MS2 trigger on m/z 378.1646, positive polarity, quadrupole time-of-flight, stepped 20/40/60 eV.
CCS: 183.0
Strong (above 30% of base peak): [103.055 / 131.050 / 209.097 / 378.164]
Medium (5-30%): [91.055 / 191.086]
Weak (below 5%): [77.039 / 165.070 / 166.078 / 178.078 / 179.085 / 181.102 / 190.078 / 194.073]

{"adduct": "[M+H]+", "formula": "C22H23N3OS", "groups": "amide; benzene ring; piperazine; thiazole", "smiles": "O=C(c1ccccc1CCc1ccccc1)N1CCN(c2nccs2)CC1"}
